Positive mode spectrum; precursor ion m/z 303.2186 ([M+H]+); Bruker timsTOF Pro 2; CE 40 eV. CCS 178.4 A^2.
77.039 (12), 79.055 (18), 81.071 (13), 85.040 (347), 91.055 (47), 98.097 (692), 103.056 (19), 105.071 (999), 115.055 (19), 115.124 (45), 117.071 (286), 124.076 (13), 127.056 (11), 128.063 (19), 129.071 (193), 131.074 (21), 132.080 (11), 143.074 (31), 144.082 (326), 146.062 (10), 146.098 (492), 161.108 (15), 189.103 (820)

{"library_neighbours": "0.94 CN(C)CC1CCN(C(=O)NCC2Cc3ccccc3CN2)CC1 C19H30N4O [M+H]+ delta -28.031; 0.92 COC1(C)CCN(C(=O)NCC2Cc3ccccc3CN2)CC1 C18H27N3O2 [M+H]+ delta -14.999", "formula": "C17H26N4O", "diagnostic_ions": "91.055 = benzyl/tropylium", "name": "4-(aminomethyl)-N-[(1,2,3,4-tetrahydroisoquinolin-3-yl)methyl]piperidine-1-carboxamide", "smiles": "NCC1CCN(C(=O)NCC2Cc3ccccc3CN2)CC1"}
